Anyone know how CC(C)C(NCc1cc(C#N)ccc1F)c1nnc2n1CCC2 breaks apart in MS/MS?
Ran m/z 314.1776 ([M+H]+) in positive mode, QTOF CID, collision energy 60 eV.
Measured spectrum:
82.0401 (22, C3H4N3+), 107.0295 (21, C7H4F+), 108.0242 (2), 110.0717 (100, C5H8N3+), 134.0407 (95, C8H5FN+)
